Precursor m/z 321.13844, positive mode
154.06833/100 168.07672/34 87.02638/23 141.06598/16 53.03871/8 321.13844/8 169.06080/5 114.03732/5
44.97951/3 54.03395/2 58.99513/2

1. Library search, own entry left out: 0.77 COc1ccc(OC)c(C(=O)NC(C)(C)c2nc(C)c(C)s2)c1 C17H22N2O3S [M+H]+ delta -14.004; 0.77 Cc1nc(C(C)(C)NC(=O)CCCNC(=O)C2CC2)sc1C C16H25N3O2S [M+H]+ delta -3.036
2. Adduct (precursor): [M+H]+
3. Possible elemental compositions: C15H17F5N2 (-0.1 ppm), C10H23F2N2O5P (-0.3 ppm), C13H14F2N8 (+0.7 ppm), C15H20N4O2S (+1.5 ppm), C13H22FN2O4P (+3.3 ppm); 22 CHNOPSFCl formulas within 5 ppm
4. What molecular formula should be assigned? C15H20N4O2S
5. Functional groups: amide, thiazole
6. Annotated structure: Cc1nc(C(=O)NC(C)(C)c2nc(C)c(C)s2)c(=O)[nH]c1C
7. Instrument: Orbitrap ID-X
8. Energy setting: NCE 15/20/60 merged
